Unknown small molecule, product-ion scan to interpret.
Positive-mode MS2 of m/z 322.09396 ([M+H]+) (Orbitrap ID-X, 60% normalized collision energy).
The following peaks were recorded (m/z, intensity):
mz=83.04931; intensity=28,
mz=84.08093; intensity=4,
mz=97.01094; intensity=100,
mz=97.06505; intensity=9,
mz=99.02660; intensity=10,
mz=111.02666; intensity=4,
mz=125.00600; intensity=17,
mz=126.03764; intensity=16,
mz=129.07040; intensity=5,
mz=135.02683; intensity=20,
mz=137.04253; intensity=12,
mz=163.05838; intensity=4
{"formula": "C16H19NO2S2", "smiles": "O=C(Cc1cccs1)NCC1(c2cccs2)CCOCC1"}
